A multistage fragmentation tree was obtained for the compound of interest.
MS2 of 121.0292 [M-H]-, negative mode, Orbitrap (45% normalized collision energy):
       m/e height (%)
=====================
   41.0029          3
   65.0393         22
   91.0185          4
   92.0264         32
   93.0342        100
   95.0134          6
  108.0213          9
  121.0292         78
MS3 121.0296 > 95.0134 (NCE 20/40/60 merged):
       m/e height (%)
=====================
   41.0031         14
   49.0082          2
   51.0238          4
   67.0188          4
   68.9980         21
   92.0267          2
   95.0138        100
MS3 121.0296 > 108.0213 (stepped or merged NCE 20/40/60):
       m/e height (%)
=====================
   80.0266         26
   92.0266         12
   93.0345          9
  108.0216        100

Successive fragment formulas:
C7H5O2- -(C2H2)-> C5H3O2-
C7H5O2- -(CH)-> C6H4O2-
FORMULA	C7H6O2
CLASS	Organic oxygen compounds > Organooxygen compounds > Carbonyl compounds
SMILES	O=Cc1cccc(O)c1
NAME	3-hydroxybenzaldehyde
